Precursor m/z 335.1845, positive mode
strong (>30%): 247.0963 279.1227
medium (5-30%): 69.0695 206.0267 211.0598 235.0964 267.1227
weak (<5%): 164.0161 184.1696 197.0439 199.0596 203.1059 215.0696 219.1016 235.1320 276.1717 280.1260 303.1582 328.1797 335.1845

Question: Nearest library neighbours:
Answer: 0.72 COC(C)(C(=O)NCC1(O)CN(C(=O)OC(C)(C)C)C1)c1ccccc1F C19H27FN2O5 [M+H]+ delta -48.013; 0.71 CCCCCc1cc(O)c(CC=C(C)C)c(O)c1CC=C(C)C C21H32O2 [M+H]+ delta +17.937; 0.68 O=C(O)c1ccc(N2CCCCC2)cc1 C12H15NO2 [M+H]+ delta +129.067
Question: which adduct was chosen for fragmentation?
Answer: [M+H]+
Question: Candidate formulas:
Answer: C14H26F4O4 (+1.5 ppm), C17H28F2O2S (-1.7 ppm), C19H26O5 (-2.4 ppm), C12H26N6O3S (-4.4 ppm), C20H30S2 (-5.0 ppm); 14 CHNOPSFCl formulas within 5 ppm
Question: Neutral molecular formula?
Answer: C19H26O5
Question: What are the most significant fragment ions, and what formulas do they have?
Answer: 279.1227 C15H19O5+, 247.0963 C14H15O4+, 69.0695 C5H9+
Question: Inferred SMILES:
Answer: COC(=O)c1c2c(c(OC)c3c1CCC(C)(C)O3)OC(C)(C)CC2
Question: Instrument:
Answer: Orbitrap ID-X
Question: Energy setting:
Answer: NCE 30%
